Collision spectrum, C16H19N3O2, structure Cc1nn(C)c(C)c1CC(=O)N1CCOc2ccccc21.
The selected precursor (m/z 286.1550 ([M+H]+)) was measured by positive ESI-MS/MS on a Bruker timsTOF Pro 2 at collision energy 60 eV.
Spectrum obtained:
123.092 100 C7H11N2+
109.076 7 C6H9N2+
106.065 6 C7H8N+
96.081 2
94.065 3 C6H8N+
82.065 50
80.049 3 C5H6N+
77.038 3 C6H5+
68.050 5 C4H6N+
67.042 4 C4H5N+
Ion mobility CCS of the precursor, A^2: 167.9
